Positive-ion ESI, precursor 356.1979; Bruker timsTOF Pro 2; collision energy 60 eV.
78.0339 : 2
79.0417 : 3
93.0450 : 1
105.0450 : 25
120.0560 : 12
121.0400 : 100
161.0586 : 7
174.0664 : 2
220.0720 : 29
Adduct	[M+H]+
Neutral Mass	355.1896
Formula	C20H25N3O3
Smiles	C1(OC(=O)CCc2nc(-c3cccnc3)no2)CC2CCC1(C)C2(C)C
Name	1,7,7-trimethylbicyclo[2.2.1]heptan-2-yl 3-[3-(pyridin-3-yl)-1,2,4-oxadiazol-5-yl]propanoate
